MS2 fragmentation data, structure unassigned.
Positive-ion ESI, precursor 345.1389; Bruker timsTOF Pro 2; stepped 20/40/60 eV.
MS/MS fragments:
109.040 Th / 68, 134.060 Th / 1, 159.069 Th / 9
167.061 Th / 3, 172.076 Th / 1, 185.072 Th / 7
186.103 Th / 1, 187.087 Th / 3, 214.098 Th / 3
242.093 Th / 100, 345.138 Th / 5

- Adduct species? [M+H]+
- Elemental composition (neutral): C17H20N4O2S
- SMILES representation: Cc1ccc(C(=O)N2CCSCC2)cc1NC(=O)c1cnn(C)c1
- What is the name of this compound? 1-methyl-N-[2-methyl-5-(thiomorpholine-4-carbonyl)phenyl]-1H-pyrazole-4-carboxamide
